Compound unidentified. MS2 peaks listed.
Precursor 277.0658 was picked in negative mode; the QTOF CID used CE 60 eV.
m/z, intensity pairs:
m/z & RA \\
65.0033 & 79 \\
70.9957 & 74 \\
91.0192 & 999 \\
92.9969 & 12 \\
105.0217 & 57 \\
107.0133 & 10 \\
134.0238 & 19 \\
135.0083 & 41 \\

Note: [M-H]- assumed; M = 277.0658 + 1.0073 = 278.0731 Da.
Taking C13H14N2O3S from the 41 candidates at 10 ppm (+2.0 ppm error, RDBE 8).
Peak-by-peak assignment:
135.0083 C7H3O3-, loss of C6H10N2S
105.0217 C6H3NO-, loss of C7H10NO2S
91.0192 C6H3O-, loss of C7H10N2O2S
Cleaved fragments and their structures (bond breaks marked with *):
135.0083 *C(=O)c1c(O)cccc1O
Best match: Cc1nc(C)c(CNC(=O)c2c(O)cccc2O)s1 [C13H14N2O3S]
